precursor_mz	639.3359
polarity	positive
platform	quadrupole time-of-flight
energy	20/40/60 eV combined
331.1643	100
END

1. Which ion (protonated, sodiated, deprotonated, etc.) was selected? [2M+Na]+
2. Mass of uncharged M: 308.1736
3. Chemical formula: C16H24N2O4
4. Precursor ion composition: C32H48N4NaO8+
